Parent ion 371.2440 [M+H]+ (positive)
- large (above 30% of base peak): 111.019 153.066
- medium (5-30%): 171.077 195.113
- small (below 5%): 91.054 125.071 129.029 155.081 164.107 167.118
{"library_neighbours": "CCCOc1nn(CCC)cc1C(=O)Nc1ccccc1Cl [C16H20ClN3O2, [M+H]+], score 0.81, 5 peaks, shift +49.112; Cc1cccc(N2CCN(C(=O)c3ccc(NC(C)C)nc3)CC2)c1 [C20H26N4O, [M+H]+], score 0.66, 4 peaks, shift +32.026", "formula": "C21H30N4O2", "smiles": "CCCOc1nn(CCC)cc1C(=O)N1CCN(Cc2ccccc2)CC1", "instrument": "Orbitrap ID-X", "collision_energy": "NCE 60%"}
